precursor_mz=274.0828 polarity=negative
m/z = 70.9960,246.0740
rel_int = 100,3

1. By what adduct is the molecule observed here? [M-H]-
2. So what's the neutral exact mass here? 275.0904
3. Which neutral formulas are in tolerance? C11H15F2N3OS (-1.1 ppm), C13H16ClF2NO (+4.5 ppm), C8H16F3N3O2S (-5.3 ppm), C10H14FN3O5 (-6.1 ppm), C14H9N7 (-6.8 ppm); 27 CHNOPSFCl formulas within 10 ppm
4. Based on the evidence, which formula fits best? C11H15F2N3OS
5. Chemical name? N-[(3,3-difluorocyclohexyl)methyl]-4-methyl-1,2,3-thiadiazole-5-carboxamide
6. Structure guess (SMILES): C1CC(CNC(=O)c2snnc2C)CC(F)(F)C1
7. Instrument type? Bruker timsTOF Pro 2
8. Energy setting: 20 eV
9. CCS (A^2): 160.8
